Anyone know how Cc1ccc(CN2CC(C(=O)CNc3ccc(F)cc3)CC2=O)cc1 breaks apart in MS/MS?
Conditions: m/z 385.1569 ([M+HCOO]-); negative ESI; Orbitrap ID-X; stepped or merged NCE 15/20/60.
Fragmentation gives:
339.1511 100
44.9978 25
41.9983 9
178.0675 7
174.0925 5
166.0674 4
